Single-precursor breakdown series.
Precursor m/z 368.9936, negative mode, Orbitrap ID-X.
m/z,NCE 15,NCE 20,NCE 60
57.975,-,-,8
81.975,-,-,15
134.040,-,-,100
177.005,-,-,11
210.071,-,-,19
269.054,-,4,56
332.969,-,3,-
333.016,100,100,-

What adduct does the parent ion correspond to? [M+Cl]-. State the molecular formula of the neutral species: C15H11FN2O2S2. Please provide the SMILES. NS(=O)(=O)c1ccc(-c2sncc2-c2ccc(F)cc2)cc1.
